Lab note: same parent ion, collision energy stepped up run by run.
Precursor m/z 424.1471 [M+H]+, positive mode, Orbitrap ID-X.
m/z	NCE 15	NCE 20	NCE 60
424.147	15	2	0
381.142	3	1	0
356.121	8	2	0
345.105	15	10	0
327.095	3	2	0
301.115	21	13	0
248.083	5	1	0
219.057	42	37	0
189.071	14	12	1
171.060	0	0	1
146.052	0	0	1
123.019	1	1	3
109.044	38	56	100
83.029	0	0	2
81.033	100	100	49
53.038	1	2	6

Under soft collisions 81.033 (C5H5O+) leads; under hard collisions 109.044 (C7H6F+) leads.
Fragmentation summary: 301.115 C17H15F2N2O+; 219.057 C11H8FN2O2+; 109.044 C7H6F+; 81.033 C5H5O+. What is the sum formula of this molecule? C23H19F2N3O3. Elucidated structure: O=C(NCc1ccco1)c1cn(Cc2ccc(F)cc2)nc1OCc1ccc(F)cc1.
